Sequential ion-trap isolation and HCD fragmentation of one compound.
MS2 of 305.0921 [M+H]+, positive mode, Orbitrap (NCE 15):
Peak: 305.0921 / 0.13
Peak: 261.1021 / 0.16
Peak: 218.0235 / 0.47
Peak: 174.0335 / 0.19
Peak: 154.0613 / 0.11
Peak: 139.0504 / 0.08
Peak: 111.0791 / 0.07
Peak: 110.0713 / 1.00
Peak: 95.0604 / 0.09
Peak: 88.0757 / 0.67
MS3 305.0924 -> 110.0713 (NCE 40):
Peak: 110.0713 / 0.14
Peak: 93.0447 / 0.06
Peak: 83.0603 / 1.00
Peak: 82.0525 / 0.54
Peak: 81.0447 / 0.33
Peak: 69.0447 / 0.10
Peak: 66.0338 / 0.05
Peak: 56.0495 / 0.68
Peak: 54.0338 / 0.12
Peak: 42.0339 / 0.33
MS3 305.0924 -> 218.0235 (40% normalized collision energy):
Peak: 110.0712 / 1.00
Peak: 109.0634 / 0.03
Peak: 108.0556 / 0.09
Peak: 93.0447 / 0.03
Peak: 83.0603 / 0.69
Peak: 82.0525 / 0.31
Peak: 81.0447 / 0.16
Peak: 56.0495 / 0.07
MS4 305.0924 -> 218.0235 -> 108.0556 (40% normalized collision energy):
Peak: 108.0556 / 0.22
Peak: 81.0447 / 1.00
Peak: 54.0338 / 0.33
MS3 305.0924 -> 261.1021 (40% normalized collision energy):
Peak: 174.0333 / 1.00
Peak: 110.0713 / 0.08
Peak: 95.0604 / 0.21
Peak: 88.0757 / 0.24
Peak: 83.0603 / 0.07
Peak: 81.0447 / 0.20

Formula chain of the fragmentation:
C10H17N4O5S+ -(C5H9NO5S)-> C5H8N3+
C10H17N4O5S+ -(C4H9NO)-> C6H8N3O4S+ -(CH2O4S)-> C5H6N3+
C10H17N4O5S+ -(CO2)-> C9H17N4O3S+
MolecularFormula:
C10H16N4O5S
Candidate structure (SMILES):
Cn1nccc1C(NS(=O)(=O)N1CCOCC1)C(=O)O
